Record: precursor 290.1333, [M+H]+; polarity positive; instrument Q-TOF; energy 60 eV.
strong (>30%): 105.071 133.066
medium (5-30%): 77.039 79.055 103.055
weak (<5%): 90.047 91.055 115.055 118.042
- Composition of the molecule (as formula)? C15H19N3OS
- SMILES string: CCCCc1nnc(NCc2ccc3c(c2)CCO3)s1
